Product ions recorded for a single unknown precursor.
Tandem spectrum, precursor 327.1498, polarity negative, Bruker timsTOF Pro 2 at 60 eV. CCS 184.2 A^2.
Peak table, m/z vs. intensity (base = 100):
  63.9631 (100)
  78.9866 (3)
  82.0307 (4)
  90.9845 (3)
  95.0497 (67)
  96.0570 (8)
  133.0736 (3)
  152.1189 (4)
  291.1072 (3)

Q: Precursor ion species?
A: [M-H]-
Q: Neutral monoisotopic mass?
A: 328.1569
Q: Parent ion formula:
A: C14H23N4O3S-
Q: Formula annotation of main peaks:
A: 152.1189 C8H14N3-, 96.0570 C4H6N3-, 95.0497 C6H7O-, 90.9845 C2H3O2S-, 82.0307 C4H4NO-, 78.9866 CH3O2S-, 63.9631 O2S-
Q: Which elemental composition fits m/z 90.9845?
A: C2H3O2S-
Q: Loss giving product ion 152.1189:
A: C6H9NO3S
Q: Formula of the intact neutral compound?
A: C14H24N4O3S
Q: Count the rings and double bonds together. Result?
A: 5
Q: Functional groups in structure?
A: urea; pyrazole
Q: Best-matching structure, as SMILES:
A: CCC(C)n1nc(NC(=O)N2CCCS(=O)(=O)CC2)cc1C
